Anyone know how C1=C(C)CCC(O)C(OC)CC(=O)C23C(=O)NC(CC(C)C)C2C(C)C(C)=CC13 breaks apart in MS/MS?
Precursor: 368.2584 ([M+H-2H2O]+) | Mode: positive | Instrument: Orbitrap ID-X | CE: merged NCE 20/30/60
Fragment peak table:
# DOMINANT (> 30 %)
368.2589 [C24H34NO2+] 96.0442 [C5H6NO+] 138.0914 350.2484 [C24H32NO+] 218.1180 [C13H16NO2+] 211.1485 [C16H19+] 187.1484 166.0864
